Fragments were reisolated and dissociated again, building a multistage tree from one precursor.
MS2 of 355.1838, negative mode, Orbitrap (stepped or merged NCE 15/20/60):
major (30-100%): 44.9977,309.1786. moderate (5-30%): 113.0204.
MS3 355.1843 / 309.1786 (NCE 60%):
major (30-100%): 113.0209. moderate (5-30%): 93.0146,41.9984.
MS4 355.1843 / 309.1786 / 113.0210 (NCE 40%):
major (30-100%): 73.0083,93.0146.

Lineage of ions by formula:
C18H25F2N2O3-, minus CH2O2 gives C17H23F2N2O-, minus C11H20N2O gives C6H3F2-
1. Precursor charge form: [M+HCOO]-
2. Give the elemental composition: C17H24F2N2O
3. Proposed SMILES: CC(NC(=O)C(N)CC1CCCCC1)c1ccc(F)c(F)c1
